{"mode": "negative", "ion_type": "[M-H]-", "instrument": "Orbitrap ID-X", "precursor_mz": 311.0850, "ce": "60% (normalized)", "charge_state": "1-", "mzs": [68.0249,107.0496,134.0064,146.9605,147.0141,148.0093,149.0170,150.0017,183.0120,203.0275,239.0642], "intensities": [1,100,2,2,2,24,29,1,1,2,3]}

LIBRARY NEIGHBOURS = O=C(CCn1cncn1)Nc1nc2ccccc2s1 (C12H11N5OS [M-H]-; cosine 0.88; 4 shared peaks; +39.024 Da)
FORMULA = C17H16N2O2S
PRECURSOR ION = C17H15N2O2S-
FRAGMENTS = 149.0170 C7H5N2S-, 148.0093 C7H4N2S-, 107.0496 C7H7O-
SMILES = Cc1ccccc1OC(C)C(=O)Nc1nc2ccccc2s1
NAME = N-(1,3-benzothiazol-2-yl)-2-(2-methylphenoxy)propanamide
